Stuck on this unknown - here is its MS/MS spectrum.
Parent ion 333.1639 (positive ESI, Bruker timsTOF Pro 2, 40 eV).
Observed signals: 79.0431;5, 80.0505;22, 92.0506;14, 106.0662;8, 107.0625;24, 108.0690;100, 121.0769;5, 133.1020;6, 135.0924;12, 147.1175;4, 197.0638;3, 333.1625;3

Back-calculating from [M+H]+, 333.1639 - 1.0073 yields a neutral mass of 332.1566 Da.
Mass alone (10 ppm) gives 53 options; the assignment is C18H24N2O2S, error +2.3 ppm, RDBE 8.
Reading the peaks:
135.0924 C8H11N2+, loss of C10H14O2S
133.1020 C10H13+, loss of C8H12N2O2S
108.0690 C6H8N2+, loss of C12H17O2S
106.0662 C7H8N+, loss of C11H17NO2S
92.0506 C6H6N+, loss of C12H19NO2S
80.0505 C5H6N+, loss of C13H19NO2S
79.0431 C5H5N+, loss of C13H20NO2S
Portions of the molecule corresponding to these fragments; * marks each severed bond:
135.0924 *CCNCc1ccncc1
133.1020 *c1ccc(C(C)(C)C)cc1
108.0690 *NCc1ccncc1
92.0506 *Cc1ccncc1
Correct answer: CC(C)(C)c1ccc(S(=O)(=O)CCNCc2ccncc2)cc1 with formula C18H24N2O2S
